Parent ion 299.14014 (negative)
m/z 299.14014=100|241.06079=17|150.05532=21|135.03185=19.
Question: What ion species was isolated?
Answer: [M-H]-
Question: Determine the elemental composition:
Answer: C17H20N2O3
Question: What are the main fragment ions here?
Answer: 241.06079 C13H9N2O3-; 150.05532 C8H8NO2-
Question: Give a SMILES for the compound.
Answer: CCCOc1ccc(CNC(=O)c2cccnc2)cc1OC
Question: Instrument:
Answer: Orbitrap ID-X
Question: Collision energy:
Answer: merged NCE 20/30/60
